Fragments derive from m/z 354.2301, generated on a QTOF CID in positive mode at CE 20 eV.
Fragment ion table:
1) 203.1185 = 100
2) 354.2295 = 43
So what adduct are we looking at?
[M+H]+
Formula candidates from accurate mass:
C20H27N5O (+3.6 ppm), C12H31N7O3S (+5.4 ppm), C19H31NO5 (+7.4 ppm); 22 CHNOPSFCl formulas within 10 ppm
So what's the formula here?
C20H27N5O
Rings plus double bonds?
10
Groups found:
amide; pyridine; piperidine; pyrazole
Structural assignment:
O=C(c1ccc(N2CCCCCC2)nc1)N1CCCC(c2ccn[nH]2)C1
